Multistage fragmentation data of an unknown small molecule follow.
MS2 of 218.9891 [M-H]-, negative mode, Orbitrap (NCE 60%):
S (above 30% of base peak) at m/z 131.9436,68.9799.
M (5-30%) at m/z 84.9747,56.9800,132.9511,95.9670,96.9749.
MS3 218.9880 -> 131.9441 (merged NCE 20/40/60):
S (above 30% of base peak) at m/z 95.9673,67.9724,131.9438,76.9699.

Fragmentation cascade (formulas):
C8H8ClO3S- -(C4H7O2)-> C4HClOS-
Which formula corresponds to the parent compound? C8H9ClO3S. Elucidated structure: CC(C)Oc1cc(C(=O)O)sc1Cl. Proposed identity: 5-Chloro-4-isopropoxythiophene-2-carboxylic acid.
